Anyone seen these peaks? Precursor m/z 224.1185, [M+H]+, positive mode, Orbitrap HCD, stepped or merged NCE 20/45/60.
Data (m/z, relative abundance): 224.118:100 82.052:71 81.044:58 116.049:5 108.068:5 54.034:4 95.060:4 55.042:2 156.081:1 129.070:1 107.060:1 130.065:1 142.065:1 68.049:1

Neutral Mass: 223.1109
Precursor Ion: C14H14N3+
Fragments: 116.049 C8H6N+; 108.068 C6H8N2+; 95.060 C5H7N2+; 82.052 C4H6N2+; 81.044 C4H5N2+
Formula: C14H13N3
Rdbe: 10
Class: Imidazopyridines
Groups: nitrile; benzene ring; imidazole
Smiles: N#Cc1ccc(C2CCCc3cncn32)cc1
Name: Fadrozole
